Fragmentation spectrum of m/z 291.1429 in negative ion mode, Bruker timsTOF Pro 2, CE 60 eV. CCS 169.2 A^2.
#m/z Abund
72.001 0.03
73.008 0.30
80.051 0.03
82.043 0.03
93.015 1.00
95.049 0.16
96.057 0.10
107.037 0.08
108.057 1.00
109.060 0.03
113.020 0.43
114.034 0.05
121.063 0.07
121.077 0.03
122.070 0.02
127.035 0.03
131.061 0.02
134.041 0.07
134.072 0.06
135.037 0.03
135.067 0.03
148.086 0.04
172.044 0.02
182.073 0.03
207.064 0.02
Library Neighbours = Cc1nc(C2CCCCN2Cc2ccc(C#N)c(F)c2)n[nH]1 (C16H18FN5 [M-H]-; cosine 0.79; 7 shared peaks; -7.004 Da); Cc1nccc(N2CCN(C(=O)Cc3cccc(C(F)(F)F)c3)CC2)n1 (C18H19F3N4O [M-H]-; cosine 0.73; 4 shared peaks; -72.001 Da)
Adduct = [M-H]-
Neutral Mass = 292.1500
Formula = C15H18F2N4
Groups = tertiary amine, benzene ring, piperidine, aryl fluoride
Smiles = Cc1nc(C2CCCCN2Cc2cccc(F)c2F)n[nH]1
